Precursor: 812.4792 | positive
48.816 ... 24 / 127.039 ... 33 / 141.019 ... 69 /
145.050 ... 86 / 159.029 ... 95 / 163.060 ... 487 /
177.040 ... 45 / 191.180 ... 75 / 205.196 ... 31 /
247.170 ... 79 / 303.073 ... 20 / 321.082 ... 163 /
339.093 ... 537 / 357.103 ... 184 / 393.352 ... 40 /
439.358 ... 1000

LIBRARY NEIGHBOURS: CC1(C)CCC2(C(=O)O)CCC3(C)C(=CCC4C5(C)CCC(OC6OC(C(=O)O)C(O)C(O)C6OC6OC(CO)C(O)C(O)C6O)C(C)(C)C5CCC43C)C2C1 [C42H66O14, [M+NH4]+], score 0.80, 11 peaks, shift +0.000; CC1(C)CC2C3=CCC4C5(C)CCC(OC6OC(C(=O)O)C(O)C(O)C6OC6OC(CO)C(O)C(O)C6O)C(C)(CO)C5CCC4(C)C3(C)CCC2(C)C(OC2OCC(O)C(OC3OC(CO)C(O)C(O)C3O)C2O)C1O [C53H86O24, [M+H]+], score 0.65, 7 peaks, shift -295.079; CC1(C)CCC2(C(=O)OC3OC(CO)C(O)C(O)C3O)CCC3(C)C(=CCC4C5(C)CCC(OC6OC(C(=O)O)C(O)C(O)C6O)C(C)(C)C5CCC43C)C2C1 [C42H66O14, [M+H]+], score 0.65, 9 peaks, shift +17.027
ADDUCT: [M+NH4]+
NEUTRAL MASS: 794.4453
FORMULA: C42H66O14
PRECURSOR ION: C42H70NO14+
FRAGMENTS: 439.358 C30H47O2+, 357.103 C12H21O12+, 339.093 C12H19O11+, 321.082 C12H17O10+, 163.060 C6H11O5+
GROUPS: carboxylic acid, alcohol, glycoside
SMILES: CC1(C)CCC2(C(=O)O)CCC3(C)C(=CCC4C5(C)CCC(OC6OC(C(=O)O)C(O)C(OC7OC(CO)C(O)C(O)C7O)C6O)C(C)(C)C5CCC43C)C2C1
NAME: Calenduloside G
REPORTED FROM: Aralia elata, Aralia armata
INSTRUMENT: Orbitrap ID-X
COLLISION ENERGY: NCE 15
